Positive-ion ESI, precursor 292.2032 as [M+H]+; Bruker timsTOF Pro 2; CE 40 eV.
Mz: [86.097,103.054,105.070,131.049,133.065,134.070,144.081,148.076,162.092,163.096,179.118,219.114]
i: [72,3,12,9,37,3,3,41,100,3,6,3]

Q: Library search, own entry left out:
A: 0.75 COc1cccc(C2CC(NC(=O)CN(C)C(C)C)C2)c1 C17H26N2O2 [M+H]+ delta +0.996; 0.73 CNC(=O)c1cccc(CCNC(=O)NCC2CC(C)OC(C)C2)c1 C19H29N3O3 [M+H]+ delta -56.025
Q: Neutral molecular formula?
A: C16H25N3O2
Q: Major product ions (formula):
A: 162.092 C10H12NO+, 148.076 C9H10NO+, 86.097 C5H12N+
Q: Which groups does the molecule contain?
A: amide, tertiary amine, benzene ring
Q: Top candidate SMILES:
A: CNC(=O)c1cccc(CCNC(=O)CN(C)C(C)C)c1
